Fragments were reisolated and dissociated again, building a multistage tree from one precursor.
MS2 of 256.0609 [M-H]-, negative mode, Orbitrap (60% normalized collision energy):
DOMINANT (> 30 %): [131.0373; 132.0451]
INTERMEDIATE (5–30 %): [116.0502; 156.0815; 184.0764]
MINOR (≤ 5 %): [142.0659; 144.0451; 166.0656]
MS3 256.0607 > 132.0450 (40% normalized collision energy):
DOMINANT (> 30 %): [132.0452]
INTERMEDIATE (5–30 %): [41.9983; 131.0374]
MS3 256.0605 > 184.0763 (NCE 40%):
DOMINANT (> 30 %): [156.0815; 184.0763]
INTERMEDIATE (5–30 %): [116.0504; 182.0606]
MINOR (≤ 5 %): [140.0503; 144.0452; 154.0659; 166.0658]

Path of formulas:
C14H10NO4- -(C6H4O3)-> C8H6NO-
C14H10NO4- -(C2O3)-> C12H10NO-
Q: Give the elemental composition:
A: C14H11NO4
Q: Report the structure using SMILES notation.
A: O=C(O)c1occc1CN1C(=O)Cc2ccccc21
